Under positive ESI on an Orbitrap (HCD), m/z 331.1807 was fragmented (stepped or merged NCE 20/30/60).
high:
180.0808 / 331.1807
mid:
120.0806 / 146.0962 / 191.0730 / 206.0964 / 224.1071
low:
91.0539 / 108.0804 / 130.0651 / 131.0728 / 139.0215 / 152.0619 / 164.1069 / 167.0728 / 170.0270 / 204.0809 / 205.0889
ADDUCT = [M+H]+
NEUTRAL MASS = 330.1732
CANDIDATE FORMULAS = C22H22N2O (+0.6 ppm), C14H23F5N2O (+1.1 ppm), C12H20F2N8O (+1.8 ppm), C19H23FN2O2 (-2.8 ppm), C21H27ClO (-4.9 ppm); 19 CHNOPSFCl formulas within 5 ppm
FORMULA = C22H22N2O
FRAGMENTS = 224.1071 C15H14NO+, 206.0964 C15H12N+, 180.0808 C13H10N+, 146.0962 C10H12N+, 120.0806 C8H10N+
SMILES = Cc1ccc(NCC(O)Cn2c3ccccc3c3ccccc32)cc1
NAME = 1-(9H-carbazol-9-yl)-3-[(4-methylphenyl)amino]propan-2-ol
